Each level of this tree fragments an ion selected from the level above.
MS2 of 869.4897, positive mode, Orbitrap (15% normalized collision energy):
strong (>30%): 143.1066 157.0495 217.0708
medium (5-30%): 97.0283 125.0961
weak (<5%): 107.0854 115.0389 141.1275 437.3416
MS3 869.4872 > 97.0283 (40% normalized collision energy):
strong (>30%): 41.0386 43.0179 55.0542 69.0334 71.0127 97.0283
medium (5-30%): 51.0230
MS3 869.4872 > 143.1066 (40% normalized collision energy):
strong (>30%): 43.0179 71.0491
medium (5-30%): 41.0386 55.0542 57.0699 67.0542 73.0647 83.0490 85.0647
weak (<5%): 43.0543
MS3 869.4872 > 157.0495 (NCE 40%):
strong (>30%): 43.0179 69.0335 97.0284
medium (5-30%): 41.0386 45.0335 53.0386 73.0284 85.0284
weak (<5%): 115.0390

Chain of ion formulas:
C45H73O16+ -(C40H68O14)-> C5H5O2+
C45H73O16+ -(C37H58O14)-> C8H15O2+
C45H73O16+ -(C38H64O12)-> C7H9O4+
{"adduct": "[M+H]+", "formula": "C45H72O16", "class": "Steroids and steroid derivatives / Steroidal glycosides", "name": "Astragaloside I", "smiles": "CC(=O)OC1C(O)COC(OC2CCC34CC35CCC3(C)C(C6(C)CCC(C(C)(C)O)O6)C(O)CC3(C)C5CC(OC3OC(CO)C(O)C(O)C3O)C4C2(C)C)C1OC(C)=O", "reported_from": "Astragalus mongholicus, Astragalus membranaceus, Astragalus trigonus, Astragalus thracicus and 17 more"}
